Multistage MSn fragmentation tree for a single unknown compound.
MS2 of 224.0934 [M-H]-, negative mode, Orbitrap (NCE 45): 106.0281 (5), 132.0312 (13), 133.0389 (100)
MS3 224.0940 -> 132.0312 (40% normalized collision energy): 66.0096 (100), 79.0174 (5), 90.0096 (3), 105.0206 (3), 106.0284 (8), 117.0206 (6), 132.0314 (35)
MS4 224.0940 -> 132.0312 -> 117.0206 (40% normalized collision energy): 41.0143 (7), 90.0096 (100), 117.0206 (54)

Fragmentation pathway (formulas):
C12H10N5- -(C7H8)-> C5H2N5- -(HN)-> C5HN4-
Formula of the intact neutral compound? C12H11N5. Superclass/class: Purines and purine derivatives. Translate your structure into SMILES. c1ccc(CNc2ncnc3nc[nH]c23)cc1. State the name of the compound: 6-Benzylaminopurine.
